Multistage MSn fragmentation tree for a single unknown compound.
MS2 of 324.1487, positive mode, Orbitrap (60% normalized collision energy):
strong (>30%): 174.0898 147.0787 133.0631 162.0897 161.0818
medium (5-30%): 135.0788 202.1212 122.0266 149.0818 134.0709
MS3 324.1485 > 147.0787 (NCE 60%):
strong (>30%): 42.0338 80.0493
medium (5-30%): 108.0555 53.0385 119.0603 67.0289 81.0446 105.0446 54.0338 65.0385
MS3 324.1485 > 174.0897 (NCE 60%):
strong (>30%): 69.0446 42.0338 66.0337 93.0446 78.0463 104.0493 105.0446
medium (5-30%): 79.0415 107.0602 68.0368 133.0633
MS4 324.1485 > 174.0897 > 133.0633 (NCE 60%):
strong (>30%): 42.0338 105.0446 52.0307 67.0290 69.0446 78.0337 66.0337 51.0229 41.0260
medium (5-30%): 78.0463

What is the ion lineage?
C14H22N5O2S+ -(C5H12NO2S)-> C9H10N4+ -(C2H3N)-> C7H7N3+
Ion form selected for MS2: [M+H]+
What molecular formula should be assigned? C14H21N5O2S
Elucidated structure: Cc1cc(N2CCCC(N(C)S(C)(=O)=O)C2)n2nccc2n1
Which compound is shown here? N-methyl-N-(1-{5-methylpyrazolo[1,5-a]pyrimidin-7-yl}piperidin-3-yl)methanesulfonamide
